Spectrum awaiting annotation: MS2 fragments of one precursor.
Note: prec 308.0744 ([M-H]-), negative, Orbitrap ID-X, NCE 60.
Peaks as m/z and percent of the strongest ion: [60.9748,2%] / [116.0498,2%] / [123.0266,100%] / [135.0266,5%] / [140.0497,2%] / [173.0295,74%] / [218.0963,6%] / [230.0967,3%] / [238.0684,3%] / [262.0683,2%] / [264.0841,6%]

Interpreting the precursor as [M-H]- gives M = 308.0744 + 1.0073, i.e. 309.0817 Da.
24 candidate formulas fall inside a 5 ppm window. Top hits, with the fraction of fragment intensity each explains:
C8H13F2N7O2S -0.9 ppm, 94%
C18H15NO2S -2.2 ppm, 100%
C9H17FN5O2PS -2.5 ppm, 100%
C11H12FN7OS +2.8 ppm, 95%
C10H17ClFN5OS -3.1 ppm, 91%
Tied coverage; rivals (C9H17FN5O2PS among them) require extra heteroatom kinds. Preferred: C18H15NO2S, -2.2 ppm, RDBE 12.
Here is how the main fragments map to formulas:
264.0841 C17H14NS-, loss of carbon dioxide (CO2)
173.0295 C10H7NS-, loss of C8H7O2
135.0266 C8H7S-, loss of C10H7NO2
123.0266 C7H7S-, loss of C11H7NO2
The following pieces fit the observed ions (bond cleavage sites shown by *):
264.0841 *c1cc2ccccc2nc1CSc1ccc(C)cc1
173.0295 *SCc1nc2ccccc2cc1*
135.0266 *CSc1ccc(C)cc1
123.0266 *Sc1ccc(C)cc1
In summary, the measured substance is Cc1ccc(SCc2nc3ccccc3cc2C(=O)O)cc1, of composition C18H15NO2S.
